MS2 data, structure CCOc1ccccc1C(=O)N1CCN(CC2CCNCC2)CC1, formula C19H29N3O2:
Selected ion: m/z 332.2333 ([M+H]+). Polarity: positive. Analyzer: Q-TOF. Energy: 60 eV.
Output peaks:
strong (>30%): 98.0971 [C6H12N+] 121.0292 [C7H5O2+]
medium (5-30%): 77.0390 [C6H5+] 91.0546 [C7H7+] 93.0341 [C6H5O+] 103.0550 [C8H7+] 121.0658 [C8H9O+] 131.0502 [C9H7O+]
weak (<5%): 93.0706 [C7H9+] 149.0605 [C9H9O2+]
Collision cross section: 173.2
